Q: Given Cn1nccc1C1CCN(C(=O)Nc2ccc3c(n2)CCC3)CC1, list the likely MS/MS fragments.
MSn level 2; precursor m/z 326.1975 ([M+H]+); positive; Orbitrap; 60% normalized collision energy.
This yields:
Strong [over 30%]: [136.0763; 161.0717]
Medium [5 to 30%]: [56.0496; 84.0810; 91.0545; 166.1347]
Weak [up to 5%]: [55.0544; 95.0607]
